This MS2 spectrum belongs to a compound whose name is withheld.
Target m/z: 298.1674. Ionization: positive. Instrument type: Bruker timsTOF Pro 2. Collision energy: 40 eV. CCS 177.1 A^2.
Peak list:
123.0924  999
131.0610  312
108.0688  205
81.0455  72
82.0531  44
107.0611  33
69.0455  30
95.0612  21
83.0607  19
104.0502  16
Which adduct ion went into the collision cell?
[M+H]+
Determine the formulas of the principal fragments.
131.0610 C8H7N2+, 123.0924 C7H11N2+, 108.0688 C6H8N2+, 82.0531 C4H6N2+, 81.0455 C4H5N2+
How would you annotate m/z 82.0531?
C4H6N2+
Product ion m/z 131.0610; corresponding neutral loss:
C8H13N3O
Chemical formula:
C16H19N5O
Proposed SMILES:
CC(C)C(NC(=O)CNc1ccc(C#N)cc1)c1ncc[nH]1
